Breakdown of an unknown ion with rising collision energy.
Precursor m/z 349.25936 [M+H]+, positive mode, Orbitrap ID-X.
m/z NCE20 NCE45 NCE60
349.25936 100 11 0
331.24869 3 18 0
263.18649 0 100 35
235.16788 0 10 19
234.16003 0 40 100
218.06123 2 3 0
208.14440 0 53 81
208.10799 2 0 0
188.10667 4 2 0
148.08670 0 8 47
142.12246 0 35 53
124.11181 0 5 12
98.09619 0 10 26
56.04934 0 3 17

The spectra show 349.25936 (C19H33N4O2+) as the strongest signal at low energy, with 234.16003 (C13H20N3O+) taking its place at high energy.
1. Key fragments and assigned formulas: 331.24869 C19H31N4O+, 263.18649 C14H23N4O+, 234.16003 C13H20N3O+, 208.14440 C11H18N3O+, 148.08670 C8H10N3+, 142.12246 C8H16NO+, 124.11181 C8H14N+, 98.09619 C6H12N+
2. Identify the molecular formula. C19H32N4O2
3. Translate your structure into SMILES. Cc1cc(N2CCC(C)(O)CC2)nc(C(C)N2CCC(C)(O)CC2)n1
